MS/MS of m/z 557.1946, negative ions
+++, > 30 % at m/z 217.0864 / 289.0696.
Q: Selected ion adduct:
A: [M+Cl]-
Q: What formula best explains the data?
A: C30H34O8
Q: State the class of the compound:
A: Phenols / Benzenediols
Q: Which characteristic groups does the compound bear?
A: ester, lactone, phenol, methoxy, benzene ring, prenyl
Q: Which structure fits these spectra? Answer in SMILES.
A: COC(=O)C1(Cc2ccc(O)c(CC=C(C)C)c2)OC(=O)C(OC)=C1c1cc(O)c(O)c(CC=C(C)C)c1
Q: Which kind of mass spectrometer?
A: Orbitrap ID-X
Q: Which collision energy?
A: stepped or merged NCE 15/20/60
